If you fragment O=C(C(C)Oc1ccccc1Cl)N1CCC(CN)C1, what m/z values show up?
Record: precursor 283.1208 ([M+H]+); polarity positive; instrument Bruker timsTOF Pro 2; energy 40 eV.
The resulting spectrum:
68.0505 15 C4H6N+
70.0654 6 C4H8N+
82.0657 65 C5H8N+
83.0735 100 C5H9N+
91.0548 25 C7H7+
96.0814 5 C6H10N+
98.0971 14 C6H12N+
101.1080 7 C5H13N2+
110.0968 5 C7H12N+
110.9999 9 C6H4Cl+
119.0500 4 C8H7O+
120.0572 9
126.0921 14 C7H12NO+
127.0318 7 C7H8Cl+
127.1237 9 C7H15N2+
137.0153 3 C8H6Cl+
138.0923 3 C8H12NO+
139.1000 8 C8H13NO+
155.0264 44 C8H8ClO+
156.1261 7 C8H16N2O+
